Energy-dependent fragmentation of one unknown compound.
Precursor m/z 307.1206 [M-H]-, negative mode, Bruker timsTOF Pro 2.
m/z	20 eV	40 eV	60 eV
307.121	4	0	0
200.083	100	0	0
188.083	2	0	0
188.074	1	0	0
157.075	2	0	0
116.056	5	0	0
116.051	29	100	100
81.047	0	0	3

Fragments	200.083 C11H10N3O-
Formula	C17H16N4O2
Smiles	Cc1cc(C(=O)NCc2ccc(O)nc2)nn1-c1ccccc1
